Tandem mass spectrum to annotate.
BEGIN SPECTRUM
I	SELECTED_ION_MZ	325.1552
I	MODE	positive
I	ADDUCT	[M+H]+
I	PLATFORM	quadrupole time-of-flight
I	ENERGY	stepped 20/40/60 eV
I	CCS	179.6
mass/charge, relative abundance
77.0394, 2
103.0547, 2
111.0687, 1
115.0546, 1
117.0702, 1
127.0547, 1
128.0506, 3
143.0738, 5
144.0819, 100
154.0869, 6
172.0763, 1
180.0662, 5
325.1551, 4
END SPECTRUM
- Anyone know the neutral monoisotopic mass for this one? 324.1474
- What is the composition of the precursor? C19H21N2O3+
- Product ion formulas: 180.0662 C9H10NO3+; 154.0869 C8H12NO2+; 144.0819 C10H10N+
- Ion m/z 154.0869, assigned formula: C8H12NO2+
- Identify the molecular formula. C19H20N2O3
- What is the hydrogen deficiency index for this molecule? 11
- Suggested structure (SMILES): COc1cc(NC(=O)Cc2cn(C)c3ccccc23)cc(OC)c1
